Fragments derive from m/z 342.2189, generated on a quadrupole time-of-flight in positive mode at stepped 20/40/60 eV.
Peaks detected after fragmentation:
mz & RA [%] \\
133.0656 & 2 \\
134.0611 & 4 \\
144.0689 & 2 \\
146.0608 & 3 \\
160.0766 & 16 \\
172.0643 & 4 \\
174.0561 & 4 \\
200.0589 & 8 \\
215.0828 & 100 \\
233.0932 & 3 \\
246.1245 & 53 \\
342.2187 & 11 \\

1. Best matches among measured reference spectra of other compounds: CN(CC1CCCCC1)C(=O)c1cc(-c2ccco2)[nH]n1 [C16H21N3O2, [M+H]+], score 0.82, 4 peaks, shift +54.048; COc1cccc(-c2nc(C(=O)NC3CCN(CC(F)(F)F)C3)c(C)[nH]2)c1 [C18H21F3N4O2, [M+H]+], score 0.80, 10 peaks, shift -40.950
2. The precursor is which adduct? [M+H]+
3. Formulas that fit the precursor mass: C10H28FN9OS (-1.6 ppm), C20H27N3O2 (+3.8 ppm), C15H28ClN7 (+6.3 ppm); 27 CHNOPSFCl formulas within 10 ppm
4. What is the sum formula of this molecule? C20H27N3O2
5. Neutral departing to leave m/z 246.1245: C7H12
6. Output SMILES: COc1cccc(-c2nc(C(=O)N(C)C3CCCCCC3)c(C)[nH]2)c1
